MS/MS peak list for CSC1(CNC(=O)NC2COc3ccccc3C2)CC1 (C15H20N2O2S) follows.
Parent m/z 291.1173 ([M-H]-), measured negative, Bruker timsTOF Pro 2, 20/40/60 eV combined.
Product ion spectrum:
106.0431(0.122) "C7H6O-"
107.0504(0.411) "C7H7O-"
111.0550(0.059) "C5H7N2O-"
146.0624(0.041) "C9H8NO-"
148.0763(0.699) "C9H10NO-"
159.0587(0.252) "C6H11N2OS-"
174.0531(0.038)
183.0629(0.037)
243.1170(0.199)
248.1109(0.037) "C14H18NOS-"
291.1178(1.000) "C15H19N2O2S-"
CCS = 171.5
